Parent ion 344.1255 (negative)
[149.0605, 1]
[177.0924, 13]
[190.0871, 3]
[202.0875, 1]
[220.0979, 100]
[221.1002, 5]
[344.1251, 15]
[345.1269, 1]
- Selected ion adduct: [M-H]-
- Determine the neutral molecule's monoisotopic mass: 345.1325
- Which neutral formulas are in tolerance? C17H19N3O5 (+0.9 ppm), C15H21F2N3O2S (+1.5 ppm), C14H23ClF3NO3 (+2.7 ppm); 65 CHNOPSFCl formulas within 10 ppm
- So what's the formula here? C17H19N3O5
- Formula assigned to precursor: C17H18N3O5-
- Suggested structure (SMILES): CCOc1cccc2c1OCC(C(=O)Nc1ccn(CC(=O)O)n1)C2
- MS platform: Bruker timsTOF Pro 2
- Energy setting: 20 eV
- Collision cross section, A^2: 250.0
